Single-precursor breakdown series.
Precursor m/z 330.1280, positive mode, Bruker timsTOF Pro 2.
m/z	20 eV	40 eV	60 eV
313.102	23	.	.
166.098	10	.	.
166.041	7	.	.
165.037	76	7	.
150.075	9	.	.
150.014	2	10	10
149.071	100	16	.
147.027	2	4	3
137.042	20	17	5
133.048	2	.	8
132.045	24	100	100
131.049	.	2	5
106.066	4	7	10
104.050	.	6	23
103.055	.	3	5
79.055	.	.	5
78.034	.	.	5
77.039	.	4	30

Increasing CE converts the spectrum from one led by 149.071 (C8H9N2O+) to one led by 132.045 (C8H6NO+).
Q: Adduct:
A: [M+H]+
Q: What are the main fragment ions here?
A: 313.102 C17H17N2O2S+; 165.037 C9H9OS+; 149.071 C8H9N2O+; 137.042 C8H9S+; 132.045 C8H6NO+; 104.050 C7H6N+; 77.039 C6H5+
Q: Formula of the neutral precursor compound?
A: C17H19N3O2S
Q: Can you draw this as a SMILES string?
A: Cc1ccc(C2CC2C(=O)NCc2cccc(NC(N)=O)c2)s1
